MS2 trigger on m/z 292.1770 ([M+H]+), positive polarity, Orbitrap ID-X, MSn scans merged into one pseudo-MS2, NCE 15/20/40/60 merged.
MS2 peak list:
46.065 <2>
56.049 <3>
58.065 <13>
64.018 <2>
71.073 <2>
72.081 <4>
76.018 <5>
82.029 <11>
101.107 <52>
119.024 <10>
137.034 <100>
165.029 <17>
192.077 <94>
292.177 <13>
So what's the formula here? C14H21N5O2. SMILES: CN(C)C(=O)c1cc(NC(=O)N2CC(N(C)C)C2)ccn1.
